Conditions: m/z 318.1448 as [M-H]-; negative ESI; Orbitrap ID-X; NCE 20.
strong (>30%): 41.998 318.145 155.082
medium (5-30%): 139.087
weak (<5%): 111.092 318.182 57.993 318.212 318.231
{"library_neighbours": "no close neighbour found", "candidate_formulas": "C15H24F2NO2P (+2.5 ppm), C14H23F2N3OS (-2.9 ppm), C16H21N3O4 (-3.5 ppm), C14H20F3N3O2 (+4.1 ppm), C12H17N9O2 (+4.9 ppm); 15 CHNOPSFCl formulas within 5 ppm", "formula": "C16H21N3O4", "fragments": "41.998 CNO-", "diagnostic_ions": "41.998 = cyanate", "groups": "amide, methoxy, benzene ring", "smiles": "c1(OC)ccc(-c2nonc2NC(=O)C(CC)CC)cc1OC"}
